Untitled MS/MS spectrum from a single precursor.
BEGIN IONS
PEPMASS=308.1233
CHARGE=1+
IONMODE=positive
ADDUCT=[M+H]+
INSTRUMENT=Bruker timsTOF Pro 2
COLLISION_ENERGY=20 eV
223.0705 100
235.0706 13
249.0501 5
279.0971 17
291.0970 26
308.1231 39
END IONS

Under [M+H]+, neutral M equals 308.1233 - 1.0073 = 307.1160 Da.
Elemental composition C15H18FN3OS (+1.8 ppm, RDBE 8), picked from 36 formulas within 10 ppm.
Going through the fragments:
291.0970 C15H16FN2OS+, loss of ammonia (H3N)
279.0971 C14H16FN2OS+, loss of CH3N
249.0501 C12H10FN2OS+, loss of C3H9N
235.0706 C12H12FN2S+, loss of C3H7NO
223.0705 C11H12FN2S+, loss of C4H7NO
In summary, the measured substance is Cc1nc(NC(=O)C(C)CN)sc1Cc1ccc(F)cc1, of composition C15H18FN3OS.
